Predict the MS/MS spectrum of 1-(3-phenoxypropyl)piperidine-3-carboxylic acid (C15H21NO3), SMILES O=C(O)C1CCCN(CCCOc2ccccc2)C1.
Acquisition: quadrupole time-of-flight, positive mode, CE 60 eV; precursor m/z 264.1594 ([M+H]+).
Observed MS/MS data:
mz,intensity,formula
77.0400,100,C6H5+
79.0552,10,C6H7+
81.0350,6,C5H5O+
82.0665,9,C5H8N+
83.0739,4,C5H9N+
84.0818,17,C5H10N+
91.0555,5,C7H7+
96.0817,16,C6H10N+
98.0981,9,C6H12N+
99.0451,45,C5H7O2+
107.0502,20,C7H7O+
110.0608,4,C6H8NO+
110.0972,4,C7H12N+
114.0923,8,C6H12NO+
115.0546,5,C9H7+
122.0979,4,C8H12N+
124.0769,4,C7H10NO+
124.1132,13,C8H14N+
128.0711,4,C6H10NO2+
142.0874,46,C7H12NO2+
